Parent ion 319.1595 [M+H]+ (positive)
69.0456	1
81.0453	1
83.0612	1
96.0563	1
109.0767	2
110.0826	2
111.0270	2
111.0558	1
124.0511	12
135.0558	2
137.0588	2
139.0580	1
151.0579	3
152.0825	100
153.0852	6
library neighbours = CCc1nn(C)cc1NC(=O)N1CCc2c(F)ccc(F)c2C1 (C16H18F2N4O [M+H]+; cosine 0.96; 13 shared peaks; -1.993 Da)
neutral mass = 318.1514
formula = C16H22N4OS
groups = urea; thiophene; pyrazole
smiles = N1(C(=O)Nc2cn(C)nc2CC)CCc2sccc2C1CC
instrument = Bruker timsTOF Pro 2
collision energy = 40 eV
ccs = 183.8
